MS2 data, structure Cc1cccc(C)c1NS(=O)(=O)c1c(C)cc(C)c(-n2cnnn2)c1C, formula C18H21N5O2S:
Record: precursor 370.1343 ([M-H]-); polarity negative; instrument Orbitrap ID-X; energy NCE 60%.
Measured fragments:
strong (>30%): 158.0836
medium (5-30%): 173.0707 159.0915 120.0808 [C8H10N-] 63.9617 [O2S-]
weak (<5%): 248.1175 159.0551 157.0760 130.0652 41.0140
